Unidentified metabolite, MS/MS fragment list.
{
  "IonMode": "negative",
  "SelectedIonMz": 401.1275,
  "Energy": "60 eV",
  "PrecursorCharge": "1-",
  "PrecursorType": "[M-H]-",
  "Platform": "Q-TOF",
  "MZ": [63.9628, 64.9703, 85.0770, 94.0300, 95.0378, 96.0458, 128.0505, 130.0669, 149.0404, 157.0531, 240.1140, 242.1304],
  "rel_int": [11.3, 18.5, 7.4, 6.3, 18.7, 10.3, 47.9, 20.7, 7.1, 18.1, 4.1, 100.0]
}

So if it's [M-H]-, the molecule itself is 401.1275 + 1.0073 = 402.1348 Da.
Considering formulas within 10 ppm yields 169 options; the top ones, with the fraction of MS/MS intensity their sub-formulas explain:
C12H19FN10O3S +0.4 ppm, 100%
C13H23N8O3PS -0.9 ppm, 100%
C19H22N4O4S -3.5 ppm, 100%
Tied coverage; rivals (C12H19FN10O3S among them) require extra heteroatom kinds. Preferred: C19H22N4O4S, -3.5 ppm, RDBE 11.
Fragment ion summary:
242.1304 C14H16N3O-, loss of C5H5NO3S
240.1140 C14H14N3O-, loss of C5H7NO3S
130.0669 C9H8N-, loss of C10H13N3O4S
128.0505 C9H6N-, loss of C10H15N3O4S
96.0458 C5H6NO-, loss of C14H15N3O3S
94.0300 C5H4NO-, loss of C14H17N3O3S
85.0770 C4H9N2-, loss of C15H12N2O4S
64.9703 HO2S-, loss of C19H20N4O2
63.9628 O2S-, loss of C19H21N4O2
Parts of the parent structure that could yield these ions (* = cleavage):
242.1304 *N1CCN(C(=O)Cc2c[nH]c3ccccc23)CC1
240.1140 *N1CCN(C(=O)Cc2c[nH]c3ccccc23)CC1
130.0669 *Cc1c[nH]c2ccccc12
128.0505 *Cc1c[nH]c2ccccc12
Everything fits 1-{4-[(3,5-dimethyl-1,2-oxazol-4-yl)sulfonyl]piperazin-1-yl}-2-(1H-indol-3-yl)ethan-1-one, C19H22N4O4S, SMILES Cc1noc(C)c1S(=O)(=O)N1CCN(C(=O)Cc2c[nH]c3ccccc23)CC1.
